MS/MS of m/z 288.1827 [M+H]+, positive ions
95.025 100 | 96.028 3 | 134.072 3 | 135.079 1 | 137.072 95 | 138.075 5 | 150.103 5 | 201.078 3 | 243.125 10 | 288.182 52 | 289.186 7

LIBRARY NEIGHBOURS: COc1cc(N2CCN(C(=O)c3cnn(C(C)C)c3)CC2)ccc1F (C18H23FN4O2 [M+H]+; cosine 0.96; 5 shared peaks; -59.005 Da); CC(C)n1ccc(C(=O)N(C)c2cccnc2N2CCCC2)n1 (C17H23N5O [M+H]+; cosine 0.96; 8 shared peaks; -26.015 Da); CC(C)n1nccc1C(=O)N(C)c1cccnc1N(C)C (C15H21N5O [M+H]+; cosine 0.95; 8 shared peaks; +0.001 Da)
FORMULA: C15H21N5O
SMILES: CC(C)n1ccc(C(=O)N(C)c2cccnc2N(C)C)n1
INSTRUMENT: Bruker timsTOF Pro 2
COLLISION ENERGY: 20/40/60 eV combined
CCS: 168.4
